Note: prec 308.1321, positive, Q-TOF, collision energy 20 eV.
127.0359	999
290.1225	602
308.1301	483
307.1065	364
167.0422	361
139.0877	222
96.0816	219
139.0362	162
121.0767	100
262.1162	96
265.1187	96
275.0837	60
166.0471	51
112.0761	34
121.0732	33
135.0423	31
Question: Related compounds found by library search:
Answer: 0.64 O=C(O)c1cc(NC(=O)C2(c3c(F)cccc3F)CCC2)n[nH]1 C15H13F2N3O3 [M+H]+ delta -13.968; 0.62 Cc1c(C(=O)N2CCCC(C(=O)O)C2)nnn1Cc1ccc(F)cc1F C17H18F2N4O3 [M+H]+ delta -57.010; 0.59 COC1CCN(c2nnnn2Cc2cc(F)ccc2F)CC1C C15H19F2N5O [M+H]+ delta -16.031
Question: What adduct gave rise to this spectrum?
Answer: [M+H-CH3OH]+
Question: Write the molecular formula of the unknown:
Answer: C15H19F2N5O2
Question: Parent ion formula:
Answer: C14H16F2N5O+
Question: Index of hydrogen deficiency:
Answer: 8
Question: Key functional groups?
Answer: alcohol; methoxy; benzene ring; piperidine; aryl fluoride
Question: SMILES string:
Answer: COC1(CO)CCN(c2nnnn2Cc2cc(F)ccc2F)CC1
Question: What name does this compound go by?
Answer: (1-{1-[(2,5-difluorophenyl)methyl]-1H-1,2,3,4-tetrazol-5-yl}-4-methoxypiperidin-4-yl)methanol
